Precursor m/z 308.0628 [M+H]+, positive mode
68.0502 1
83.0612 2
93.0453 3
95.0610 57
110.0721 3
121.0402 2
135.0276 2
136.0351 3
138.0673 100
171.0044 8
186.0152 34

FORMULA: C14H14ClN3OS
PRECURSOR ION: C14H15ClN3OS+
FRAGMENTS: 186.0152 C8H9ClNS+; 171.0044 C8H8ClS+; 136.0351 C8H8S+; 95.0610 C5H7N2+; 93.0453 C5H5N2+
SMILES: c1nc(C)cnc1C(=O)NC1CCCc2sc(Cl)cc21
INSTRUMENT: Bruker timsTOF Pro 2
COLLISION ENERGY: 40 eV
CCS: 181.8
